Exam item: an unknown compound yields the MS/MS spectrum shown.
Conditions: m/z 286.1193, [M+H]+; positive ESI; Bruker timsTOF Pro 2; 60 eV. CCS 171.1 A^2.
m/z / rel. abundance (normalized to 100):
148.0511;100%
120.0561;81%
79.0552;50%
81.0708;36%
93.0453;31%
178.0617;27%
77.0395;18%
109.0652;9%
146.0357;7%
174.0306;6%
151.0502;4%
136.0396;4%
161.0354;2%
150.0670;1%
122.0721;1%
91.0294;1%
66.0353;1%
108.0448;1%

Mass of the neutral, [M+H]+ basis: 286.1193 - 1.0073 = 285.1120 Da
For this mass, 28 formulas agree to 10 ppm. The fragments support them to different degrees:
C8H15N9OS 0.0 ppm, 100%
C12H16FN3O4 -1.6 ppm, 100%
C15H15N3O3 +2.4 ppm, 100%
Fragment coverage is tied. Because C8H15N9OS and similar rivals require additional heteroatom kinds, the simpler C15H15N3O3 is chosen (+2.4 ppm; RDBE 10).
My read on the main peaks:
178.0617 C8H8N3O2+, loss of C7H8O
148.0511 C7H6N3O+, loss of C8H10O2
120.0561 C6H6N3+, loss of C9H10O3
109.0652 C7H9O+, loss of C8H7N3O2
81.0708 C6H9+, loss of C9H7N3O3
79.0552 C6H7+, loss of C9H9N3O3
77.0395 C6H5+, loss of C9H11N3O3; phenyl
Which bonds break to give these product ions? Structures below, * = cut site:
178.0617 *Nc1nc2cc3c(cc2[nH]1)OCO3
109.0652 *C(=O)C1C2CCCC21
81.0708 *C1C2CCCC12
79.0552 *C1C2CCCC12
Confirmed: O=C(Nc1nc2cc3c(cc2[nH]1)OCO3)C1C2CCCC21 (C15H15N3O3).
